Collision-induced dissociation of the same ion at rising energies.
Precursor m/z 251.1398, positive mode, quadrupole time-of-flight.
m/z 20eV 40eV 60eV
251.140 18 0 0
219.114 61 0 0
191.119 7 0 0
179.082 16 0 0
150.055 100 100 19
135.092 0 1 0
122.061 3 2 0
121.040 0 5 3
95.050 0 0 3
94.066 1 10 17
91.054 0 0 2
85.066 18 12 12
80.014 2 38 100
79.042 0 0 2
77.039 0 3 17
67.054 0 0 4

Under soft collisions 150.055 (C8H8NO2+) leads; under hard collisions 80.014 (C4H2NO+) leads.
What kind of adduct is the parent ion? [M+H]+
Formula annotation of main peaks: 219.114 C12H15N2O2+, 179.082 C9H11N2O2+, 150.055 C8H8NO2+, 94.066 C6H8N+, 85.066 C5H9O+, 80.014 C4H2NO+
Proposed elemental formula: C13H18N2O3
What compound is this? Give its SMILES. C1CN(C(=O)c2onc3c2CCCC3)C1COC
